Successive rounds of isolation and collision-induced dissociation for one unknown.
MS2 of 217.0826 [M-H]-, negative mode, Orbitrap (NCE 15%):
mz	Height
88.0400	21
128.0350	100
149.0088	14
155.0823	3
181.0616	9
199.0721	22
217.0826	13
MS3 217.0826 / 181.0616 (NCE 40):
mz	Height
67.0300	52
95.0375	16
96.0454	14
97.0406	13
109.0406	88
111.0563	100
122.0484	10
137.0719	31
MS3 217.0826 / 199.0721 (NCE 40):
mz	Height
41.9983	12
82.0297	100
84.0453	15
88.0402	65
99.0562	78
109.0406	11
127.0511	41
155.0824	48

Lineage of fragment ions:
C8H13N2O5-, minus H4O2 gives C8H9N2O3-
C8H13N2O5-, minus H2O gives C8H11N2O4-
FORMULA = C8H14N2O5
SMILES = CC(NC(=O)CCC(N)C(=O)O)C(=O)O
NAME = Gamma-Glutamylalanine
